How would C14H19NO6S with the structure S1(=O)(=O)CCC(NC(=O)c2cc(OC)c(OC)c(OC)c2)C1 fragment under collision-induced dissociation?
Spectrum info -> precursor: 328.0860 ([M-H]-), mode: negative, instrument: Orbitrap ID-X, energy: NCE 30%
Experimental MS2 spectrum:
[41.998:105] CNO-; [63.962:908] O2S-; [64.970:64] HO2S-; [74.990:46] C2H3OS-; [78.985:1000] CH3O2S-; [117.001:23] C4H5O2S-; [210.076:599] C10H12NO4-; [236.092:104] C12H14NO4-; [252.087:185]; [264.123:146] C14H18NO4-; [328.085:215] C14H18NO6S-
